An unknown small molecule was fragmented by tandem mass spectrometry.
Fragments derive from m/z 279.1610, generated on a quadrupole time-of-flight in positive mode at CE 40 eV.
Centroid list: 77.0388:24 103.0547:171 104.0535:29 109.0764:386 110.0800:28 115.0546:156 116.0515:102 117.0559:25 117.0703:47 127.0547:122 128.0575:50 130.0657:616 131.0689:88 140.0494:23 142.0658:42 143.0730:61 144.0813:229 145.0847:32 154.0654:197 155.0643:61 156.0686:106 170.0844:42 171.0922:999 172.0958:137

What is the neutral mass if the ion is [M+H]+? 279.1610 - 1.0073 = 278.1537 Da.
15 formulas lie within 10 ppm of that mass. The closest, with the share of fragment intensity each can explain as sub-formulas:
C14H19FN4O -2.0 ppm, 83%
C17H18N4 +2.1 ppm, 85%
C7H16F2N10 +3.5 ppm, 85%
C9H22N6O2S +4.4 ppm, 57%
Fragment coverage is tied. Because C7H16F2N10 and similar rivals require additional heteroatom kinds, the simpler C17H18N4 is chosen (+2.1 ppm; RDBE 11).
Interpreting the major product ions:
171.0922 C11H11N2+, loss of C6H8N2
170.0844 C11H10N2+, loss of C6H9N2
156.0686 C10H8N2+, loss of C7H11N2
154.0654 C11H8N+, loss of C6H11N3
142.0658 C10H8N+, loss of C7H11N3
109.0764 C6H9N2+, loss of C11H10N2
The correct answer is 4-methyl-N-[(1-methyl-3-phenyl-1H-pyrazol-4-yl)methyl]pyridin-3-amine, C17H18N4, SMILES Cc1ccncc1NCc1cn(C)nc1-c1ccccc1.
